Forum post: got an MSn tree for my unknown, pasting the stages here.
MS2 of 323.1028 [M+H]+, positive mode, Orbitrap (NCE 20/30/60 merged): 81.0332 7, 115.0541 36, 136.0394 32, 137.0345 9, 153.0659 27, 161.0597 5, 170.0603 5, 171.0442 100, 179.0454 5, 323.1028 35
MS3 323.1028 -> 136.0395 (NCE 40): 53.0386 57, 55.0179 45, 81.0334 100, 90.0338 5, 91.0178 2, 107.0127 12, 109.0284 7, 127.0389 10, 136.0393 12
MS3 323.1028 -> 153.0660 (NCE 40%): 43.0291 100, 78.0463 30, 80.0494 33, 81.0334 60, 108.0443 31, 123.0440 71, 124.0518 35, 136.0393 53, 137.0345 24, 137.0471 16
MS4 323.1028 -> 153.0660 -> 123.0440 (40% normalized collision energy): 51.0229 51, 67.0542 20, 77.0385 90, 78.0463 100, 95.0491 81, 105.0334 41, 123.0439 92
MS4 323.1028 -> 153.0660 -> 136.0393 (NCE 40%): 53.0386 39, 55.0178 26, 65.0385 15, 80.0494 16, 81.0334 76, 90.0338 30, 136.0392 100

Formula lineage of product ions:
C18H15N2O4+ -(C11H9NO2)-> C7H6NO2+
C18H15N2O4+ -(C11H6O2)-> C7H9N2O2+ -(H2N2)-> C7H7O2+
C18H15N2O4+ -(C11H6O2)-> C7H9N2O2+ -(H3N)-> C7H6NO2+
Anyone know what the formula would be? C18H14N2O4. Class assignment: Naphthalenes / Naphthalenecarboxylic acids and derivatives. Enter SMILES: O=C(NN=Cc1ccc(O)c(O)c1)c1cc2ccccc2cc1O. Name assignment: Dynasore.
